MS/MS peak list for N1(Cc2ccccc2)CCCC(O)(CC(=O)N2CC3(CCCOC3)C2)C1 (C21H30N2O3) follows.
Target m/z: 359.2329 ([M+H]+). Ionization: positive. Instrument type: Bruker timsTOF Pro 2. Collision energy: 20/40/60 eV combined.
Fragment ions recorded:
Product m/z | RA (%) | ion
91.0549 | 100 | C7H7+
96.0815 | 6 | C6H10N+
123.0687 | 2 | C7H9NO+
186.1284 | 64 | C13H16N+
214.1231 | 4 | C14H16NO+
232.1336 | 4 | C14H18NO2+
250.1679 | 3 | C14H22N2O2+
341.2225 | 26 | C21H29N2O2+
359.2337 | 100 | C21H31N2O3+
CCS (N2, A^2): 191.4
